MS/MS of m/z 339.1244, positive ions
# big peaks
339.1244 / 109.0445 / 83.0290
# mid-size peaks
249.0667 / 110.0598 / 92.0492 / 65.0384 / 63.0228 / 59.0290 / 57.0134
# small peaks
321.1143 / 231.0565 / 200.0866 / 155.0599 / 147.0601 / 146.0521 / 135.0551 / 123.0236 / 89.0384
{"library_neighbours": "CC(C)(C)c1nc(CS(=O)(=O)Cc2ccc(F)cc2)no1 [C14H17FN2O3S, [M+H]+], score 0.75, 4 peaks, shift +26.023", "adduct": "[M+H]+", "formula": "C18H15FN4O2", "precursor_ion": "C18H16FN4O2+", "diagnostic_ions": "109.0445 = fluorobenzyl", "groups": "amide, benzene ring, pyridine, aryl fluoride", "smiles": "Cc1cccc(NC(=O)c2ccc(=O)n(Cc3cccc(F)c3)n2)n1", "instrument": "Orbitrap ID-X, MSn scans merged into one pseudo-MS2", "collision_energy": "stepped or merged NCE 20/40/45/60"}
